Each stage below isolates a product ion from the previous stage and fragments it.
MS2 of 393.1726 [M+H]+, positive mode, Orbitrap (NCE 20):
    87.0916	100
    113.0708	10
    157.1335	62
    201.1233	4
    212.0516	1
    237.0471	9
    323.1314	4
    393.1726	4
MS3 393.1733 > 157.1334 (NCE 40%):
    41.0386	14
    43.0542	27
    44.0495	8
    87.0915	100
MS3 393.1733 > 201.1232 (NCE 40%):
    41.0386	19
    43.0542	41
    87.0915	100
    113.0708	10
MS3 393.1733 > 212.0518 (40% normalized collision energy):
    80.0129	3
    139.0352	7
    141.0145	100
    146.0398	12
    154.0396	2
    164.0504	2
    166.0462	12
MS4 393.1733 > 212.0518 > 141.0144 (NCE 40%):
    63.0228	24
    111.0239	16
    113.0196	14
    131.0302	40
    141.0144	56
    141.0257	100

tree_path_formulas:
C19H23F2N4O3+ -(C11H6F2N2O2)-> C8H17N2O+
FORMULA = C19H22F2N4O3
SMILES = CC(C)C(=O)N1CCN(C(=O)NCc2cc(-c3ccc(F)cc3F)on2)CC1
